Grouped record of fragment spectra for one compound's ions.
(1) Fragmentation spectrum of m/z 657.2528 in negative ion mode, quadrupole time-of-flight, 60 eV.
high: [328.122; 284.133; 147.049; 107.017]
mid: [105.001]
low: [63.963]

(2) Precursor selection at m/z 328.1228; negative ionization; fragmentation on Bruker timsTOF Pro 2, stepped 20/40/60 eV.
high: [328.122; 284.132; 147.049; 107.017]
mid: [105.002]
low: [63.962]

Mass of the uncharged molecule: 329.1300 from 657.2528 as [2M-H]-; 329.1301 from 328.1228 as [M-H]-.
{"formula": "C15H23NO5S", "fragments": "from the [2M-H]- precursor, 328.122 C15H22NO5S-, 284.133 C14H22NO3S-, 147.049 C6H11O2S-, 107.017 C3H7O2S-, 105.001 C3H5O2S-", "smiles": "CC(C)(C(=O)N1CCC2(C(=O)O)CCCC12)S(=O)(=O)C1CC1"}
